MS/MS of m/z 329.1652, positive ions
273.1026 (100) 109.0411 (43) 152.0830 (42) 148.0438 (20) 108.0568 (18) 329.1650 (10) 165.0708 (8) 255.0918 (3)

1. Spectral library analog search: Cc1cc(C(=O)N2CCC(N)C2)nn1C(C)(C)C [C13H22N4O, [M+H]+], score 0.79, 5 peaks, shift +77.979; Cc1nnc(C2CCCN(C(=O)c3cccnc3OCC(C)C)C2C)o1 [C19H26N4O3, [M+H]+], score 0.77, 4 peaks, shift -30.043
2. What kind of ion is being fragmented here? [M+H]+
3. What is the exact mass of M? 328.1569
4. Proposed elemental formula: C14H24N4O3S
5. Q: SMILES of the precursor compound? Cc1cc(C(=O)NCCN2CCCS2(=O)=O)nn1C(C)(C)C
6. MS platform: Bruker timsTOF Pro 2
7. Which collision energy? 20/40/60 eV combined
8. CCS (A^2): 174.5
